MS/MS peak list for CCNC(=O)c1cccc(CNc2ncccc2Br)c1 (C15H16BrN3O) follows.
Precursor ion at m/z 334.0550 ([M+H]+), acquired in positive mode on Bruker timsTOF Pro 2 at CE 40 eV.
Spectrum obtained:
peakList = [(91.0551, 33), (119.0497, 100), (154.0660, 6), (155.0728, 9), (155.9449, 4), (162.0923, 4), (181.0764, 5), (182.0838, 2), (182.9562, 4), (184.9713, 6), (261.0026, 8), (288.9986, 9)]
